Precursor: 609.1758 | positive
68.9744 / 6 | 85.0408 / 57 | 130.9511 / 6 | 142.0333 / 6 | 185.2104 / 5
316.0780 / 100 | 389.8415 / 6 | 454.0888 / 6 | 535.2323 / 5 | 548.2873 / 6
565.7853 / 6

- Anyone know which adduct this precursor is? [2M+Na]+
- Give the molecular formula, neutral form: C14H16ClN3O2
- Double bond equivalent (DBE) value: 8
- Can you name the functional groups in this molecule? amide; piperidine; furan; pyrazole; aryl chloride
- Resolved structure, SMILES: Cc1cc(C2CCCN(C(=O)c3ccc(Cl)o3)C2)n[nH]1
- Instrument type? Bruker timsTOF Pro 2
- Energy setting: 60 eV
- CCS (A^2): 230.0
